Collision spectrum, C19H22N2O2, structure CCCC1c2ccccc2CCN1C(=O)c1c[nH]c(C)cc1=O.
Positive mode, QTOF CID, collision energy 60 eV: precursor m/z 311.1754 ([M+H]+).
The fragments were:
| m/z | rel. int. |
|---|---|
| 67.0181 | 8 |
| 80.0498 | 27 |
| 91.0548 | 43 |
| 92.0499 | 26 |
| 105.0702 | 4 |
| 108.0450 | 17 |
| 115.0551 | 65 |
| 117.0706 | 100 |
| 129.0704 | 10 |
| 131.0854 | 4 |
| 135.0561 | 5 |
| 136.0401 | 41 |
CCS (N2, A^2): 176.8
